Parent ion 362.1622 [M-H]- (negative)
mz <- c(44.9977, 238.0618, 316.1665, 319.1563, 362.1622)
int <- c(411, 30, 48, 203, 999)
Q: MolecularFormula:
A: C20H21N5O2
Q: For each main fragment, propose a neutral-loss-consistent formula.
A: 238.0618 C13H8N3O2-
Q: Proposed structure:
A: N(C(=O)c1cccc(NC(=O)c2cc(C(C)(C)C)[nH]n2)c1)c1ccncc1
Q: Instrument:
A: Orbitrap ID-X
Q: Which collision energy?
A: NCE 20%
